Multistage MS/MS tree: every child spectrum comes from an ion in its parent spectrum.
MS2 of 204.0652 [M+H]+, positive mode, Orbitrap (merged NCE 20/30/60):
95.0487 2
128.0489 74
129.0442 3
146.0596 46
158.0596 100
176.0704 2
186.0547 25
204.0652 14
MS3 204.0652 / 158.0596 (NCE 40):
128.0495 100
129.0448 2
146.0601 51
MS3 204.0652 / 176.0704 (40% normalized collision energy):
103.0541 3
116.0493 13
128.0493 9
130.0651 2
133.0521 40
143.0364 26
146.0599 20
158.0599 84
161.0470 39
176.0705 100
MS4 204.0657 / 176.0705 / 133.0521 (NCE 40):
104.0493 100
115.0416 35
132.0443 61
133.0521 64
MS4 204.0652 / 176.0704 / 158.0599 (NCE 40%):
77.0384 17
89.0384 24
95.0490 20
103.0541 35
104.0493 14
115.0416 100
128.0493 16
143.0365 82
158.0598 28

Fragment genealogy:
C11H10NO3+, minus CH2O2 gives C10H8NO+
C11H10NO3+, minus CO gives C10H10NO2+, minus C2H3O gives C8H7NO+
C11H10NO3+, minus CO gives C10H10NO2+, minus H2O gives C10H8NO+
Neutral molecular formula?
C11H9NO3
Translate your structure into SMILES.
O=C(O)Cn1ccc2ccccc2c1=O
State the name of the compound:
2-(1-OXOISOQUINOLIN-2(1H)-YL)ACETIC ACID
